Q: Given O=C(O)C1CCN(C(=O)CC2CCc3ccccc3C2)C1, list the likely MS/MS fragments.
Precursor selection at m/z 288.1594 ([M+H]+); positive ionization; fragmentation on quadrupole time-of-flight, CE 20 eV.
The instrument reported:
98.0604 / 12; 116.0710 / 100; 129.0701 / 45; 270.1494 / 3; 288.1597 / 85
Collision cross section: 166.9
